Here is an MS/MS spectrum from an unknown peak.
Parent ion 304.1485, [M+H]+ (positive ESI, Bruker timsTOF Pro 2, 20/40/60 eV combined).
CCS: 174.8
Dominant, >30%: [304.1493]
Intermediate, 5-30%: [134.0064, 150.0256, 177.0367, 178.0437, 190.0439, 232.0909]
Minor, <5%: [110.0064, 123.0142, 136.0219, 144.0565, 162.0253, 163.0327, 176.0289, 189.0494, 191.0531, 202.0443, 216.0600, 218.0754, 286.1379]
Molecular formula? C16H21N3OS
In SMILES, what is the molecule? CC1(C)CN(c2cc(-c3cccs3)ncn2)C(C)(C)C1O
